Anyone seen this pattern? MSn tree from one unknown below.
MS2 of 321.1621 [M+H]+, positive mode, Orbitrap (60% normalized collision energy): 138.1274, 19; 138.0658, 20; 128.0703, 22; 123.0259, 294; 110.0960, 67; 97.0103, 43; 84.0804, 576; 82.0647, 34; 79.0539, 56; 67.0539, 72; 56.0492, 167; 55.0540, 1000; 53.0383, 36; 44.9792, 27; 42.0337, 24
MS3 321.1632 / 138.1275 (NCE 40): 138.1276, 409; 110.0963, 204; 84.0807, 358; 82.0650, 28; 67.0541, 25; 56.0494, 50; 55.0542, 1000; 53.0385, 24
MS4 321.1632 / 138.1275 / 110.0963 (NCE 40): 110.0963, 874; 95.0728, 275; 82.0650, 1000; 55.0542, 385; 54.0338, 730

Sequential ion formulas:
C17H25N2O2S+, minus C8H9NO2S gives C9H16N+, minus C2H4 gives C7H12N+
{"formula": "C17H24N2O2S", "name": "rac-4-cyclobutoxy-N-[(1R,2S)-2-(thiophen-3-yl)cyclopropyl]piperidine-1-carboxamide", "smiles": "N(C(=O)N1CCC(OC2CCC2)CC1)C1CC1c1ccsc1"}
